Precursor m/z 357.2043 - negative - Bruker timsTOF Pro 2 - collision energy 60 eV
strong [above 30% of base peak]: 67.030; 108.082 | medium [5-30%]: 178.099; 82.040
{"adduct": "[M-H]-", "formula": "C18H26N6O2", "precursor_ion": "C18H25N6O2-", "fragments": "178.099 C9H12N3O-; 82.040 C3H4N3-; 67.030 C3H3N2-", "groups": "amide; alcohol; pyrazole", "smiles": "Cn1cnnc1C1CC(O)C(CNC(=O)c2ccnn2C2CCCC2)C1"}
